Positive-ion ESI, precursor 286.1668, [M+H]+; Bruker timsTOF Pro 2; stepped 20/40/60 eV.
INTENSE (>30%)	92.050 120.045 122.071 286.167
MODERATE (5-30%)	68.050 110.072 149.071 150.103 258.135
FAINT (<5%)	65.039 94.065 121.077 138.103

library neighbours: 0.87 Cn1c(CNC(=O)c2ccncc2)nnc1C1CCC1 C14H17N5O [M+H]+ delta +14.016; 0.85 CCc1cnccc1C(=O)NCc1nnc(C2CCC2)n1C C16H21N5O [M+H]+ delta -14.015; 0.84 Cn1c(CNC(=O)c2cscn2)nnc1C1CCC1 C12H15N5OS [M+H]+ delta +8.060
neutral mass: 285.1590
formula: C15H19N5O
fragments: 122.071 C6H8N3+, 120.045 C7H6NO+, 92.050 C6H6N+
groups: amide, pyridine
smiles: Cc1cncc(C(=O)NCc2nnc(C3CCC3)n2C)c1
